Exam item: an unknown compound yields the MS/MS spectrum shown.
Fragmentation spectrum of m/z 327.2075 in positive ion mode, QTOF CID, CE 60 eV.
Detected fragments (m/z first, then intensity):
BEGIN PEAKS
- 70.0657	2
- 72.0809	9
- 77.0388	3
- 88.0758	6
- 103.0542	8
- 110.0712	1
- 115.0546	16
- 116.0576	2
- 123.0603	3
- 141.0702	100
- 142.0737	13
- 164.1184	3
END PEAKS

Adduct [M+H]+ -> M = 327.2075 - 1.0073 = 326.2002 Da
With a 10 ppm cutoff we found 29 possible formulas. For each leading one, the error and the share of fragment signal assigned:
C11H28FN6O2P +2.1 ppm, 29%
C20H26N2O2 +2.4 ppm, 95%
C10H24F2N8O2 +3.7 ppm, 79%
C13H23FN8O +7.2 ppm, 40%
C25H26 -9.9 ppm, 76%
C20H26N2O2 (+2.4 ppm, RDBE 9) gives the best fit to the product ions.
The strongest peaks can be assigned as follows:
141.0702 C11H9+, loss of C9H18N2O2
88.0758 C4H10NO+, loss of C16H17NO
72.0809 C4H10N+, loss of C16H17NO2
Fragments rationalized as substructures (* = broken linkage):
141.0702 *Cc1ccc2ccccc2c1
88.0758 *N1CCOCC1
72.0809 *NCC(*)(C)C
Pretty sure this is N-[2-methyl-2-(morpholin-4-yl)propyl]-2-(naphthalen-2-yl)acetamide, C20H26N2O2, SMILES CC(C)(CNC(=O)Cc1ccc2ccccc2c1)N1CCOCC1.
